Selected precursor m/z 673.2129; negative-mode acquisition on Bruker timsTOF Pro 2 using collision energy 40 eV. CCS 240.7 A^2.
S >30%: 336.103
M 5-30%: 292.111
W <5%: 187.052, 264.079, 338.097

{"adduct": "[2M-H]-", "formula": "C15H19N3O4S", "precursor_ion": "C30H37N6O8S2-", "smiles": "CCn1nc(C)c(S(=O)(=O)Nc2cccc(C(=O)O)c2C)c1C"}
